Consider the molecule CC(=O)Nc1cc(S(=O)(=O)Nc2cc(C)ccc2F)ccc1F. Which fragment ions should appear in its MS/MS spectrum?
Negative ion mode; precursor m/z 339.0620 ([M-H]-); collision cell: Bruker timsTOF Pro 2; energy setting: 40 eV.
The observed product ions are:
91.020 2
109.034 3
123.049 11
124.057 49 C7H7FN-
131.038 100 C8H5NO-
151.044 7
195.000 9
220.064 3
235.087 4
255.094 3
319.057 18 C15H12FN2O3S-
